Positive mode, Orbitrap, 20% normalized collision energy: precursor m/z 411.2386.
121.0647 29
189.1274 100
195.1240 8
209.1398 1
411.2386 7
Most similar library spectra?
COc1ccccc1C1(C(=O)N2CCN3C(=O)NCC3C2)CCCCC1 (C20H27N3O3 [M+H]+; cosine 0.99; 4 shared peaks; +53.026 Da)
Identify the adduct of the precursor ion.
[M+H]+
MONOISOTOPIC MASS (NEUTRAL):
410.2318
Give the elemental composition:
C23H30N4O3
Product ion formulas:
195.1240 C9H15N4O+; 189.1274 C13H17O+; 121.0647 C8H9O+
Predicted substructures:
amide; lactam; methoxy; benzene ring; pyrazole
2D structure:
C1CCCC(C(=O)NC2CCCN(c3ccn(C)n3)C2=O)(c2ccccc2OC)C1
